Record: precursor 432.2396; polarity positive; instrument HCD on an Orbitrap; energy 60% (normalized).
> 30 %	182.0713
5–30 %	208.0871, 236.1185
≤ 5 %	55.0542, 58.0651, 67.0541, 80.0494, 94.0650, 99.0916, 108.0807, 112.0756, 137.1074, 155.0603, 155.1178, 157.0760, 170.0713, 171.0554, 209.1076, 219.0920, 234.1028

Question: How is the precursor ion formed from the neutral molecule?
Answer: [M+H]+
Question: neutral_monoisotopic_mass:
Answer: 431.2321
Question: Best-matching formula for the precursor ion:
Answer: C25H30N5O2+
Question: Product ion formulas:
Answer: 236.1185 C15H14N3+, 219.0920 C15H11N2+, 208.0871 C13H10N3+, 182.0713 C11H8N3+, 137.1074 C8H13N2+
Question: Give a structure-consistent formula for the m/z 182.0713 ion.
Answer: C11H8N3+
Question: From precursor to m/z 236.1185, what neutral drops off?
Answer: C10H16N2O2
Question: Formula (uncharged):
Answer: C25H29N5O2
Question: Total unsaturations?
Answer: 14
Question: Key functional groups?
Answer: amide, tertiary amine, aniline nitrogen, nitrile, benzene ring, pyridine, piperidine
Question: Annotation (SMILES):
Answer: C1CC(OCC#CCN2CCN(C(C)=O)CC2)CCN1c1nc2ccccc2cc1C#N
